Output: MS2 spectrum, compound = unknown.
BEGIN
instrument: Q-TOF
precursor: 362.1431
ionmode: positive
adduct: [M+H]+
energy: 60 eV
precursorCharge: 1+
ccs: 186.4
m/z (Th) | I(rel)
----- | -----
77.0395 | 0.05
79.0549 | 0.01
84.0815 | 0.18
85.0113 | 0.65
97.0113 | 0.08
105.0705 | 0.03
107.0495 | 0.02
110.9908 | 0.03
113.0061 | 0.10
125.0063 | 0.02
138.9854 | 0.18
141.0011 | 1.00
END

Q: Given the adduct [M+H]+, what is the neutral mass? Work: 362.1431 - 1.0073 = 361.1358 Da.
78 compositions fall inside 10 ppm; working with C19H23NO4S (+2.9 ppm; RDBE 9).
Formulas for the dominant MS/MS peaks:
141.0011 C6H5O2S+, loss of C13H19NO2
138.9854 C6H3O2S+, loss of C13H21NO2
113.0061 C5H5OS+, loss of C14H19NO3
97.0113 C5H5S+, loss of C14H19NO4
85.0113 C4H5S+, loss of C15H19NO4
84.0815 C5H10N+, loss of C14H14O4S
77.0395 C6H5+, loss of C13H19NO4S; phenyl
Pieces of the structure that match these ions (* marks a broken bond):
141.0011 *Cc1ccsc1C(=O)O
138.9854 *Cc1ccsc1C(=O)O
113.0061 *C(=O)c1sccc1*
97.0113 *Cc1ccsc1*
Identified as 3-{[2,2-dimethyl-6-(phenoxymethyl)morpholin-4-yl]methyl}thiophene-2-carboxylic acid (C19H23NO4S); SMILES: CC1(C)CN(Cc2ccsc2C(=O)O)CC(COc2ccccc2)O1
